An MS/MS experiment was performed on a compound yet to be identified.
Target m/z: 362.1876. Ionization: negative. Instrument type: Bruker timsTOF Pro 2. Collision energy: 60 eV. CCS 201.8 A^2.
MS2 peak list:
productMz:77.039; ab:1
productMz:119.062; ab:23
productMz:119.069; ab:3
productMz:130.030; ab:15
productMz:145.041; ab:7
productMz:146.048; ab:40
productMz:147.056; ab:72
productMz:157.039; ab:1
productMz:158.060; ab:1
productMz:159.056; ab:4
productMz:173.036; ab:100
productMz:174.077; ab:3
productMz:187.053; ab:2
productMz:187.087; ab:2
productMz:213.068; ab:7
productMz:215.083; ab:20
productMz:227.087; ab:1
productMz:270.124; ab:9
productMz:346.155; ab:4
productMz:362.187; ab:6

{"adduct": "[M-H]-", "neutral_mass": "363.1947", "fragments": "270.124 C15H16N3O2-, 215.083 C12H11N2O2-, 173.036 C9H5N2O2-, 147.056 C8H7N2O-, 146.048 C8H6N2O-, 145.041 C8H5N2O-, 130.030 C8H4NO-, 119.062 C7H7N2-", "formula": "C22H25N3O2", "smiles": "CC1(C(=O)Nc2ccc3c(c2)CC(=O)N3)CCN(Cc2ccccc2)CC1"}
